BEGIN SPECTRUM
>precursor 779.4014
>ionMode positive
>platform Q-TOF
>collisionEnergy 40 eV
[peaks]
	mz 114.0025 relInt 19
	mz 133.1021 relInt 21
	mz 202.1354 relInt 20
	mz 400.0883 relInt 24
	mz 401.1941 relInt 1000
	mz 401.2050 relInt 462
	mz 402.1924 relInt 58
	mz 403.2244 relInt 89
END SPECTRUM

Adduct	[2M+Na]+
Formula	C22H26N4O2
Fragments	401.1941 C22H26N4NaO2+
Smiles	CCCOc1nc(C)ccc1C(=O)N1CCC(c2c[nH]c3ncccc23)CC1
